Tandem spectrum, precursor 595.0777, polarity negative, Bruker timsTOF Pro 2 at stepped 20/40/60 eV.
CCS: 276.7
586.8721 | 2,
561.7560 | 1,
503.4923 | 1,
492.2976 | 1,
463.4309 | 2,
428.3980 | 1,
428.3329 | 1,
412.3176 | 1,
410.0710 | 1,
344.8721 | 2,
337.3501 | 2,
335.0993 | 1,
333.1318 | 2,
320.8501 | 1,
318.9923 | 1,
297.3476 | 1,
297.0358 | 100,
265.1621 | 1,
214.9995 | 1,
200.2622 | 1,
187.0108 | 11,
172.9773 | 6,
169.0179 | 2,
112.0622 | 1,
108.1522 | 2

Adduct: [2M-H]-
Neutral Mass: 298.0424
Formula: C12H11FN2O4S
